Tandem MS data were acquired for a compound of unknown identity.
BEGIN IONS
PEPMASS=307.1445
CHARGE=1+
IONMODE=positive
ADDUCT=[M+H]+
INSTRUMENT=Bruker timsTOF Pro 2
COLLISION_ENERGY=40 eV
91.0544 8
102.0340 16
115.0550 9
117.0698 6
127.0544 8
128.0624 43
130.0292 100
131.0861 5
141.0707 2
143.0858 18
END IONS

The [M+H]+ assignment implies a neutral mass of 307.1445 - 1.0073 = 306.1372 Da.
Elemental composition C19H18N2O2 (+1.3 ppm, RDBE 12), picked from 33 formulas within 10 ppm.
Interpreting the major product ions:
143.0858 C11H11+, loss of C8H8N2O2
131.0861 C10H11+, loss of C9H8N2O2
130.0292 C8H4NO+, loss of C11H15NO
128.0624 C10H8+, loss of C9H11N2O2
127.0544 C10H7+, loss of C9H12N2O2
117.0698 C9H9+, loss of C10H10N2O2
115.0550 C9H7+, loss of C10H12N2O2
102.0340 C7H4N+, loss of C12H15NO2
91.0544 C7H7+, loss of C12H12N2O2; benzyl/tropylium
Fragmentation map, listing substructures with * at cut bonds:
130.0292 *C(=O)c1cccc(C#N)c1
102.0340 *c1cccc(C#N)c1
91.0544 *C(*)c1ccccc1
Formula C19H18N2O2 - structure N#Cc1cccc(C(=O)NCC2CCOC2c2ccccc2)c1.
